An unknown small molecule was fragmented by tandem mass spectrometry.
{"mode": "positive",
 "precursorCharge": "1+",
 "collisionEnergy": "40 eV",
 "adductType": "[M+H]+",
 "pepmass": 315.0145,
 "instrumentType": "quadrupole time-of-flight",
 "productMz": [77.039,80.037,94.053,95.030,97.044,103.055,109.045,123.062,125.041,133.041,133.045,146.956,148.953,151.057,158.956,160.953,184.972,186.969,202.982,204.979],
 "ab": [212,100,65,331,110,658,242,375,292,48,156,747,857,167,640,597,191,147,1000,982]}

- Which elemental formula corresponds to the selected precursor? C12H13BrFN2O2+
- Peak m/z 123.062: C8H8F+
- What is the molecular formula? C12H12BrFN2O2
- Degree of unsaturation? 7
- In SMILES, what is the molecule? OC(COc1ccc(F)cc1)Cn1cc(Br)cn1
